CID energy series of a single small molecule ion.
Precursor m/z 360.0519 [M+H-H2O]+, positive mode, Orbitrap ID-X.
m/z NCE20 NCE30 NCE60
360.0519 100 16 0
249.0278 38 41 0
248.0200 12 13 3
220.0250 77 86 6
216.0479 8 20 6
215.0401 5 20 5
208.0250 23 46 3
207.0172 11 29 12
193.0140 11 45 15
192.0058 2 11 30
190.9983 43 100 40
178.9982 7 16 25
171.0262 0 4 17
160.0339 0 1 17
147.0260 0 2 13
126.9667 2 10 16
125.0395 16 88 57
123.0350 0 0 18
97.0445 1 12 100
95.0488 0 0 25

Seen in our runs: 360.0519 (C18H15FNO2S2+) tops the low-energy scan, 97.0445 (C6H6F+) tops the high-energy scan.
{"formula": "C18H16FNO3S2", "smiles": "O=C(COc1ccccc1F)NCC(O)c1ccc(-c2cccs2)s1"}
